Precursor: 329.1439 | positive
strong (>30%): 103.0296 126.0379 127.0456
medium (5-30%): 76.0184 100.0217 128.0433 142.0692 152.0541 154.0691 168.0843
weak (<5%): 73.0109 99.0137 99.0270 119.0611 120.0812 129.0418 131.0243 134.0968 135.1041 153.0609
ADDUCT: [M+H]+
FORMULA: C17H20N4OS
SMILES: Cc1nc(C(C)C)sc1C(C)N(C)C(=O)c1ccc(C#N)cn1
NAME: 5-cyano-N-methyl-N-{1-[4-methyl-2-(propan-2-yl)-1,3-thiazol-5-yl]ethyl}pyridine-2-carboxamide
INSTRUMENT: Bruker timsTOF Pro 2
COLLISION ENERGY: 60 eV
CCS: 184.9
